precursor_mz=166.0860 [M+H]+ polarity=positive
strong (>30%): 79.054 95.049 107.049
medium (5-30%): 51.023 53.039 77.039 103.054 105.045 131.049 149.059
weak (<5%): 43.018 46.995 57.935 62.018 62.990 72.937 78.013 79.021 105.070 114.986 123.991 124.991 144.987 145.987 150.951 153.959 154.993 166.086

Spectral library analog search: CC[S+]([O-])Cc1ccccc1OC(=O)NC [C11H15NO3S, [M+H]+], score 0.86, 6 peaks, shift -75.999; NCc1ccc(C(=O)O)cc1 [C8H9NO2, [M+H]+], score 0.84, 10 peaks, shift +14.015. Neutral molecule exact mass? 165.0790. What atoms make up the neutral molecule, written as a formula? C9H11NO2. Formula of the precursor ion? C9H12NO2+. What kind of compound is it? Carboxylic acids and derivatives. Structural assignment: C(C(=O)O)C(N)c1ccccc1. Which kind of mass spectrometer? Orbitrap ID-X, MSn scans merged into one pseudo-MS2. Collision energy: NCE 15/20/40/60 merged.
